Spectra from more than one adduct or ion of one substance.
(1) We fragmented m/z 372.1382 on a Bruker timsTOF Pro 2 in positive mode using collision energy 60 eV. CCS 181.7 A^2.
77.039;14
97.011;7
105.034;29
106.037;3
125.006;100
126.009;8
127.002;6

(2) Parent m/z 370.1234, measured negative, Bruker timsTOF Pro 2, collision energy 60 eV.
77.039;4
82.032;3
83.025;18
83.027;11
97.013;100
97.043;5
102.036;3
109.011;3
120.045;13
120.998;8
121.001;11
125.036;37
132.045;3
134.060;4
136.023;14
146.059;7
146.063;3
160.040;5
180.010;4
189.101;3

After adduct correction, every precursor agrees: 371.1309 from 372.1382 as [M+H]+, 371.1307 from 370.1234 as [M-H]-.
formula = C19H21N3O3S
fragments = from the [M-H]- precursor, 136.023 C7H6NS-, 125.036 C5H5N2O2-, 120.045 C7H6NO-, 97.013 C5H5S-, 83.025 C3H3N2O-
smiles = Cc1ccc(C(=O)NCC(=O)N2CCN(C(=O)c3ccccc3)CC2)s1
